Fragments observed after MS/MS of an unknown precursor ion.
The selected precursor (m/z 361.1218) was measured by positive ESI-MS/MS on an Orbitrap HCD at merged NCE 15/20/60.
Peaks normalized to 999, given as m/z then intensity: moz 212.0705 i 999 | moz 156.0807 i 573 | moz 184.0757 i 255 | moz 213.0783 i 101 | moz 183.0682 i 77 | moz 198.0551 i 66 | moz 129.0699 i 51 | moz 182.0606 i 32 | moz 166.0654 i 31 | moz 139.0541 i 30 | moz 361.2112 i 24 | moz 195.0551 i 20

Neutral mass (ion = [M+H]+): 361.1218 - 1.0073 = 360.1145 Da.
For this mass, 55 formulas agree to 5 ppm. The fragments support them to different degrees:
C16H14F2N6O2 -0.3 ppm, 100%
C18H20N2O4S +0.4 ppm, 100%
C8H16ClF3N10O -1.1 ppm, 99%
C17H18FN4O2P -1.7 ppm, 100%
C12H21N6O3PS +3.3 ppm, 96%
C18H20N2O4S and C16H14F2N6O2 explain the fragments about equally well. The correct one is C18H20N2O4S (+0.4 ppm, RDBE 10).
Given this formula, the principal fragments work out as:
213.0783 C13H11NO2+, loss of C5H10NO2S
212.0705 C13H10NO2+, loss of C5H11NO2S
198.0551 C12H8NO2+, loss of C6H13NO2S
184.0757 C12H10NO+, loss of C6H11NO3S
156.0807 C11H10N+, loss of C7H11NO4S
Here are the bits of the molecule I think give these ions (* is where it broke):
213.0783 *Nc1cc2oc3ccccc3c2cc1OC
212.0705 *Nc1cc2oc3ccccc3c2cc1OC
198.0551 *Nc1cc2oc3ccccc3c2cc1O*
184.0757 *Nc1cc2oc3ccccc3c2cc1*
Pretty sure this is COc1cc2c(cc1NS(=O)(=O)N1CCCCC1)oc1ccccc12 - formula checks out as C18H20N2O4S.
